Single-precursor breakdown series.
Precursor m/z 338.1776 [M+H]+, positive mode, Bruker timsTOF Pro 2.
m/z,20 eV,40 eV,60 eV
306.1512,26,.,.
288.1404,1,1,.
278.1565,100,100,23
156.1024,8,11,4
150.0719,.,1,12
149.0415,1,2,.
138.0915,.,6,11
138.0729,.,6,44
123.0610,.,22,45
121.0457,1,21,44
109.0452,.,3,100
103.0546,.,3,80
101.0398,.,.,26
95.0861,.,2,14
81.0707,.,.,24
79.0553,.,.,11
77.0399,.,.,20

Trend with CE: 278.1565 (C16H21FNO2+) dominant early, 109.0452 (C7H6F+) dominant late.
fragments	306.1512 C17H21FNO3+; 278.1565 C16H21FNO2+; 156.1024 C8H14NO2+; 150.0719 C9H9FN+; 138.0915 C8H12NO+; 138.0729 C8H9FN+; 123.0610 C8H8F+; 121.0457 C8H6F+
formula	C18H24FNO4
smiles	C(C)(OC)(C(=O)N1CCC(CCC(=O)O)CC1)c1ccccc1F
name	3-{1-[2-(2-fluorophenyl)-2-methoxypropanoyl]piperidin-4-yl}propanoic acid
